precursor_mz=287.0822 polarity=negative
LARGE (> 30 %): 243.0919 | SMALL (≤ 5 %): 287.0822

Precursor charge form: [M-H]-. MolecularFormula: C18H12N2O2. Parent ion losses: CO2 (carbon dioxide) to 243.0919. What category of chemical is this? Organoheterocyclic compounds > Quinolines and derivatives > Quinoline carboxylic acids. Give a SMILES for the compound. O=C(O)c1cc(-c2c[nH]c3ccccc23)nc2ccccc12. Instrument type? Orbitrap ID-X. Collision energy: 20% (normalized).
